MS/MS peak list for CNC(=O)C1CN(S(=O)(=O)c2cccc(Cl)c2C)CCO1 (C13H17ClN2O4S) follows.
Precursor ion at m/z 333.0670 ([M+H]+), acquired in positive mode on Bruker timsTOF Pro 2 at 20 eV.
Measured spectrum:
intense | 274.031 333.068
moderate | 84.045 86.060 127.087
faint | 126.079 172.983
CCS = 168.4
